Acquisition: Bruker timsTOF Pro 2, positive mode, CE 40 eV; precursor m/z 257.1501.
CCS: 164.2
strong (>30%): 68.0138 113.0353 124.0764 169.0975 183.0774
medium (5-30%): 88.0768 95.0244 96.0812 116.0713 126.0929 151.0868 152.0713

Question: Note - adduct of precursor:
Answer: [M+H]+
Question: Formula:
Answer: C12H20N2O4
Question: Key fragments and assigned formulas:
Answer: 169.0975 C8H13N2O2+; 124.0764 C7H10NO+; 68.0138 C3H2NO+
Question: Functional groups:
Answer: amide, alcohol
Question: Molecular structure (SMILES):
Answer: CCC(C)c1cc(C(=O)NC(C)(CO)CO)on1
